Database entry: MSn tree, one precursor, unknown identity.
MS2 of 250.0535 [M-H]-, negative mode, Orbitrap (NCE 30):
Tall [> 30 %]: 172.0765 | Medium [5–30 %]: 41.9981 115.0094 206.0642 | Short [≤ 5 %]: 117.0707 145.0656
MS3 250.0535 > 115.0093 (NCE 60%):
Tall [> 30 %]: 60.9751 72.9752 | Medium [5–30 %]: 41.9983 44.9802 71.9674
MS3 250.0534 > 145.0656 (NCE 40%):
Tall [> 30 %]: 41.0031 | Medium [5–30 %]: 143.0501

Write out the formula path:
C12H12NO3S- -(C8H7O2)-> C4H5NOS-
C12H12NO3S- -(C2H3NO2S)-> C10H9O-
formula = C12H13NO3S
smiles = O=C(O)C1CSC(Cc2ccccc2)C(=O)N1
